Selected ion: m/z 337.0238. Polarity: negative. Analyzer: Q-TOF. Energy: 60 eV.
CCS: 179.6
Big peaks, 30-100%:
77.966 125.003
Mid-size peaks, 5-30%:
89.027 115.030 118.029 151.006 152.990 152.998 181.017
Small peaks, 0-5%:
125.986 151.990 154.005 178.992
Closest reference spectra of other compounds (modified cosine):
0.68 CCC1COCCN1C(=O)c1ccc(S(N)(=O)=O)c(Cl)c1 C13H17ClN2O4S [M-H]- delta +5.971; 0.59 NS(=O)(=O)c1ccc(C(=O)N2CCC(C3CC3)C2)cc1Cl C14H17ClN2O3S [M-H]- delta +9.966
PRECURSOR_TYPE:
[M-H]-
Formulas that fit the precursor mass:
C12H13ClF2N2O3S (+2.2 ppm), C23H8ClF (+3.6 ppm), C10H7ClN8O4 (+9.5 ppm); 133 CHNOPSFCl formulas within 10 ppm
Give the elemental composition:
C12H13ClF2N2O3S
Which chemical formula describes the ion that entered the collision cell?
C12H12ClF2N2O3S-
Can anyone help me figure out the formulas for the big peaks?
118.029 C7H4NO-, 77.966 NO2S-
Degrees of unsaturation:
6
Deduced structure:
C(C(F)F)C1CN(C(=O)c2ccc(S(N)(=O)=O)c(Cl)c2)C1
